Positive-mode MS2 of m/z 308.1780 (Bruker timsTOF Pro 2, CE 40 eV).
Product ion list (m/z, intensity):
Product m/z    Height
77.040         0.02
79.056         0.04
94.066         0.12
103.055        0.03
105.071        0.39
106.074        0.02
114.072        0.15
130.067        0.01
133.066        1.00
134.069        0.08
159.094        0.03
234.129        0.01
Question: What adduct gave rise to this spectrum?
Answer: [M+H]+
Question: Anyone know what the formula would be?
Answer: C16H22FN3O2
Question: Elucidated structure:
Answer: Cc1cc(C)cc(C(=O)NCC2CC(F)CN2CC(N)=O)c1
